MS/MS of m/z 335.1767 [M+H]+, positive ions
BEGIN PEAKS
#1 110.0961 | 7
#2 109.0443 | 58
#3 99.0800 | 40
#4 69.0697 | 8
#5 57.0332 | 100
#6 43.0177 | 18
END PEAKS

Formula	C18H23FN2O3
Fragments	110.0961 C7H12N+; 109.0443 C7H6F+; 99.0800 C6H11O+; 69.0697 C5H9+; 57.0332 C3H5O+; 43.0177 C2H3O+
Diagnostic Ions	109.0443 = fluorobenzyl
Smiles	CC1(C(=O)NC2CCN(Cc3ccc(F)cc3)C2=O)CCCOC1
Instrument	Orbitrap ID-X
Collision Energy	NCE 60
